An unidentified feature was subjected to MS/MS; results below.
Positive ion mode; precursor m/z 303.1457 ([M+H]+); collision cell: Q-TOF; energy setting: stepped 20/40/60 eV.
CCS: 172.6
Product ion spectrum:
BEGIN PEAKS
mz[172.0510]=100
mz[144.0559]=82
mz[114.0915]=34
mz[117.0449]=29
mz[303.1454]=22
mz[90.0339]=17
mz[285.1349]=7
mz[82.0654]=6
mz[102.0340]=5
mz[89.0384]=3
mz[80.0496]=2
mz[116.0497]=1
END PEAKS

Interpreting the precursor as [M+H]+ gives M = 303.1457 - 1.0073, i.e. 302.1384 Da.
Elemental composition C15H18N4O3 (+1.8 ppm, RDBE 9), picked from 33 formulas within 10 ppm.
Major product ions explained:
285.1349 C15H17N4O2+, loss of water (H2O)
172.0510 C9H6N3O+, loss of C6H13NO2
144.0559 C8H6N3+, loss of C7H13NO3
114.0915 C6H12NO+, loss of C9H7N3O2
90.0339 C6H4N+, loss of C9H15N3O3
Which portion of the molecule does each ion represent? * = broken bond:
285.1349 *CC1CC(OC)CN1C(=O)c1cccc(-c2ncn[nH]2)c1
172.0510 *C(=O)c1cccc(-c2ncn[nH]2)c1
144.0559 *c1cccc(-c2ncn[nH]2)c1
114.0915 *CC1CC(OC)CN1*
Result: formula C15H18N4O3, SMILES COC1CC(CO)N(C(=O)c2cccc(-c3ncn[nH]3)c2)C1
Without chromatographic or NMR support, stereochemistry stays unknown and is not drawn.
